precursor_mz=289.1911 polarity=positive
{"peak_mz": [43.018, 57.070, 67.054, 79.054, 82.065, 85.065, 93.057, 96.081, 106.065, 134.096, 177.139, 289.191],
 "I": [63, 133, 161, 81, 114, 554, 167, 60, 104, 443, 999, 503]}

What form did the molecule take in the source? [M+H]+
Monoisotopic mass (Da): 288.1838
Candidate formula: C17H24N2O2
Label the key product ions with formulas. 177.139 C11H17N2+; 134.096 C9H12N+; 93.057 C6H7N+; 85.065 C5H9O+; 67.054 C5H7+
Suggested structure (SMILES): O=C(C1CCCCO1)N1CCC(Cc2cccnc2)CC1
MS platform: Orbitrap ID-X, MSn scans merged into one pseudo-MS2
CE: NCE 20/30/40/60 merged
